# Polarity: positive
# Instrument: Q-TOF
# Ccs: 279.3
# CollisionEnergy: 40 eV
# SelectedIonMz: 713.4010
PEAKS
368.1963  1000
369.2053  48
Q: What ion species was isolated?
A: [2M+Na]+
Q: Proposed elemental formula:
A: C19H27N3O3
